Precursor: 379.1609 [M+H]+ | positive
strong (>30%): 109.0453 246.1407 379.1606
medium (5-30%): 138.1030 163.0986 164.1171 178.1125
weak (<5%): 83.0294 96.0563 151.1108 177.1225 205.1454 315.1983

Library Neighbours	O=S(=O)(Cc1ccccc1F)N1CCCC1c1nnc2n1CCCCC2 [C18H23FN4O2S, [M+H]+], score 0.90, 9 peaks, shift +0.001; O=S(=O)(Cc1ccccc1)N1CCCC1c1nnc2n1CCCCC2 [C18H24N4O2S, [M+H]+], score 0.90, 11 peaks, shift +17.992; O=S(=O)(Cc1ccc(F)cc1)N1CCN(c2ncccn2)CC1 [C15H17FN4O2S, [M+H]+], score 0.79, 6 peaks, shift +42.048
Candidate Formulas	C14H26ClF3N2O4 (+0.8 ppm), C26H19FN2 (+1.0 ppm), C19H27N2O2PS (+1.4 ppm), C18H23FN4O2S (+2.8 ppm), C18H32ClO2PS (-3.4 ppm); 108 CHNOPSFCl formulas within 10 ppm
Formula	C18H23FN4O2S
Precursor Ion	C18H24FN4O2S+
Fragments	164.1171 C9H14N3+, 138.1030 C7H12N3+, 109.0453 C7H6F+
Smiles	O=S(=O)(Cc1ccc(F)cc1)N1CCCC1c1nnc2n1CCCCC2
Instrument	Bruker timsTOF Pro 2
Collision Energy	20/40/60 eV combined
Ccs	180.5
